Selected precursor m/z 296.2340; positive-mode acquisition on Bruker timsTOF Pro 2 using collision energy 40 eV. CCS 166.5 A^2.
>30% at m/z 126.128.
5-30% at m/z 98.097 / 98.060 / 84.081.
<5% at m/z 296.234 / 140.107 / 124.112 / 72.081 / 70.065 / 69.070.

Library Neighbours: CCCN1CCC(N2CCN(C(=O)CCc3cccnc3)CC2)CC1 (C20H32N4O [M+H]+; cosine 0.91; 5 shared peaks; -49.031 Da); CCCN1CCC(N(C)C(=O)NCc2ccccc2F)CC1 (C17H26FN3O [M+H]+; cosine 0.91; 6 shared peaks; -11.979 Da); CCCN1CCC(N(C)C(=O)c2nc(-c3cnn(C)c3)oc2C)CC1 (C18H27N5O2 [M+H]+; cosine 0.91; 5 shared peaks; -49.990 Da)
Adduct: [M+H]+
Neutral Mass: 295.2260
Candidate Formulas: C16H29N3O2 (+2.5 ppm), C11H30ClN7 (+5.4 ppm), C11H27F2N7 (-9.7 ppm); 6 CHNOPSFCl formulas within 10 ppm
Formula: C16H29N3O2
Diagnostic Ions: 84.081 = tetrahydropyridinium (piperidine type)
Name: N-methyl-2-(6-oxopiperidin-2-yl)-N-(1-propylpiperidin-4-yl)acetamide
Smiles: CCCN1CCC(N(C)C(=O)CC2CCCC(=O)N2)CC1
